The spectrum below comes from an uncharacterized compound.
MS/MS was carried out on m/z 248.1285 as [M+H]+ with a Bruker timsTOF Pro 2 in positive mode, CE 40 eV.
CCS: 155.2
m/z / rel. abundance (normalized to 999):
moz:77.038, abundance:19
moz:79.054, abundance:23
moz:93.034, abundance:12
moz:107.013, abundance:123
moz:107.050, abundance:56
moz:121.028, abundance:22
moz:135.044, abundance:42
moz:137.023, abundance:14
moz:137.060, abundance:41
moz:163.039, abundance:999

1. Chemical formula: C14H17NO3
2. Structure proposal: C1CN(C(=O)c2cccc3c2OCCO3)C1(C)C
3. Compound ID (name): 1-(2,3-dihydro-1,4-benzodioxine-5-carbonyl)-2,2-dimethylazetidine
